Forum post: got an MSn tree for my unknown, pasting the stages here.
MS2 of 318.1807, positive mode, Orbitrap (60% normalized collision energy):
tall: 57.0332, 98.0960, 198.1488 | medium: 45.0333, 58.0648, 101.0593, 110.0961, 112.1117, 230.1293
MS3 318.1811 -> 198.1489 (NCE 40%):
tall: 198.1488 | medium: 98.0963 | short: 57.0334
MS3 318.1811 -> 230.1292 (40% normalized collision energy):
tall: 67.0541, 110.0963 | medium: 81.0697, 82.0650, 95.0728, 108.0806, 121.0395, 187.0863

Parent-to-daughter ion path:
C17H24N3O3+ -(C6H4N2O)-> C11H20NO2+
C17H24N3O3+ -(C4H8O2)-> C13H16N3O+
- PRECURSOR_TYPE: [M+H]+
- Molecular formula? C17H23N3O3
- Structure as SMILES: c1(C#N)ccnc(OCC2CCN(CC3COCCO3)CC2)c1
- Which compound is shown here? 2-({1-[(1,4-dioxan-2-yl)methyl]piperidin-4-yl}methoxy)pyridine-4-carbonitrile
